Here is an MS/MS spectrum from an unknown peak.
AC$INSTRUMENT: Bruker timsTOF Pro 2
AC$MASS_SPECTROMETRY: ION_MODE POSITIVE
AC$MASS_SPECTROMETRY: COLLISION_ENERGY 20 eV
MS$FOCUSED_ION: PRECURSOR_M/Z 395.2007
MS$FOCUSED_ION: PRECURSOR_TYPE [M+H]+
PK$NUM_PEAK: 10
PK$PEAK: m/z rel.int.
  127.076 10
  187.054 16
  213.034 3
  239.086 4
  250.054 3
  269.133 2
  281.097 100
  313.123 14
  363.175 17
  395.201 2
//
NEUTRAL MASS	394.1926
PRECURSOR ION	C20H31N2O4S+
FRAGMENTS	363.175 C19H27N2O3S+, 313.123 C14H21N2O4S+, 281.097 C13H17N2O3S+, 250.054 C12H12NO3S+, 127.076 C7H11O2+
NEUTRAL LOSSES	CH4O (methanol) to 363.175
FORMULA	C20H30N2O4S
RDBE	7
GROUPS	amide, methoxy, sulfonamide, benzene ring
SMILES	COC1(CC(=O)Nc2cccc(S(=O)(=O)N(C)C3CCCCC3)c2)CCC1
